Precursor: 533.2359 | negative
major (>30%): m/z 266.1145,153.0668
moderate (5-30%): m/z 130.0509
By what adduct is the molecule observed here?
[2M-H]-
Best-fit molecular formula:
C12H17N3O4
Structural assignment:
Cn1cc(CCC(=O)N2CCOCC2C(=O)O)cn1
Which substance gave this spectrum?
4-[3-(1-methyl-1H-pyrazol-4-yl)propanoyl]morpholine-3-carboxylic acid
MS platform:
Bruker timsTOF Pro 2
Which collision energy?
20/40/60 eV combined
CCS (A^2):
217.1
